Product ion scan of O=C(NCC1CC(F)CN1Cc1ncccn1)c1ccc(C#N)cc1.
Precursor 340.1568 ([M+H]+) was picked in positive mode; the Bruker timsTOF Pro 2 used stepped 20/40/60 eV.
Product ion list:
340.157 : 100 | 194.110 : 27 | 174.104 : 18 | 130.031 : 13 | 80.050 : 9 | 107.061 : 9
